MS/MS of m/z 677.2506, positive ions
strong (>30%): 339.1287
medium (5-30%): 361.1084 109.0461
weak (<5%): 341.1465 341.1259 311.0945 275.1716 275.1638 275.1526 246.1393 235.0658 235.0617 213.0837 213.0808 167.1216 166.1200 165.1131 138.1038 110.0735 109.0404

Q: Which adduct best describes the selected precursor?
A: [2M+H]+
Q: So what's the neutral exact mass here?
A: 338.1213
Q: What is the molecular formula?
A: C15H19FN4O2S
Q: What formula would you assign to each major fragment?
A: 339.1287 C15H20FN4O2S+
Q: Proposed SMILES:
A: c1(CS(=O)(=O)NCc2nnc(C3CCC3)n2C)ccc(F)cc1
Q: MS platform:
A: Bruker timsTOF Pro 2
Q: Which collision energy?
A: 20/40/60 eV combined
Q: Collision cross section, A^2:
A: 249.6
